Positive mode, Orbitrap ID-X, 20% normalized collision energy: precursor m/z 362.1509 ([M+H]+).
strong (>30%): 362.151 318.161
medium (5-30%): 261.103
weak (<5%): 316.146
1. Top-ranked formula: C18H20FN3O4
2. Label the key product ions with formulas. 318.161 C17H21FN3O2+, 261.103 C14H14FN2O2+
3. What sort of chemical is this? Organoheterocyclic compounds > Quinolines and derivatives > Quinoline carboxylic acids
4. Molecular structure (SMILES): CC1COc2c(N3CCN(C)CC3)c(F)cc3c(=O)c(C(=O)O)cn1c23
5. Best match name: Levofloxacin
